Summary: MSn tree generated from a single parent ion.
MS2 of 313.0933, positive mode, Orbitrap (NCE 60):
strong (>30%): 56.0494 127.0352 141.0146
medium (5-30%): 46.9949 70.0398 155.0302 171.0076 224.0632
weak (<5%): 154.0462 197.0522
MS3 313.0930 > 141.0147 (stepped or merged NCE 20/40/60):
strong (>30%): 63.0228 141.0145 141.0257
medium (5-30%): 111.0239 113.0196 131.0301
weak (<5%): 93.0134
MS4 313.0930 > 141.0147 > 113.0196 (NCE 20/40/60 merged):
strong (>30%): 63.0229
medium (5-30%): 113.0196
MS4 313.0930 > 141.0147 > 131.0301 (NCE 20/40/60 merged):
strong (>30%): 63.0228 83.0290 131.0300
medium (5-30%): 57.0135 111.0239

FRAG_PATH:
C13H15F2N4OS+ -(C6H12N4S)-> C7H3F2O+ -(CO)-> C6H3F2+
ADDUCT: [M+H]+
FORMULA: C13H14F2N4OS
SMILES: n1(CC(O)(c2cc(F)ccc2F)C(C)C(N)=S)cncn1
